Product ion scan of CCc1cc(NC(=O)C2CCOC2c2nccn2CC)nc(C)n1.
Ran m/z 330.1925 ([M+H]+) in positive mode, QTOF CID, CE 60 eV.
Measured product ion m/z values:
121.076  100.0, 125.071  81.8, 119.061  64.8, 97.029  58.6, 164.082  53.6, 80.049  51.7, 123.055  43.1, 135.092  41.9
